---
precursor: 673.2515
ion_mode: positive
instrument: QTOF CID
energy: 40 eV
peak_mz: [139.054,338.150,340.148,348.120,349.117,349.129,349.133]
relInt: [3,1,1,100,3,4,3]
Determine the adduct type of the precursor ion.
[2M+Na]+
Elemental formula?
C19H19NO4
Annotate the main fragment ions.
348.120 C19H19NNaO4+
What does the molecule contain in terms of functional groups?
carboxylic acid; amide; benzene ring; furan
Canonical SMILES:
C1CCC2(CC2C(=O)NCc2ccc(C(=O)O)o2)c2ccccc21
